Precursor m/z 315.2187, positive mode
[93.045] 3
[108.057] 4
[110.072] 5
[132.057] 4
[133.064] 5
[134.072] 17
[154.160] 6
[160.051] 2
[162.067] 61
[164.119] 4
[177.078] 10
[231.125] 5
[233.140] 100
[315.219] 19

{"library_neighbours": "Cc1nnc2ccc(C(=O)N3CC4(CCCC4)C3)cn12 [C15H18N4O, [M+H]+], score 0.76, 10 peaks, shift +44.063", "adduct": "[M+H]+", "formula": "C18H26N4O", "fragments": "233.140 C12H17N4O+; 162.067 C8H8N3O+; 134.072 C7H8N3+", "smiles": "Cc1nnc2ccc(C(=O)N(CC(C)C)C3CCCCC3)cn12", "instrument": "Bruker timsTOF Pro 2", "collision_energy": "40 eV", "ccs": "183.8"}
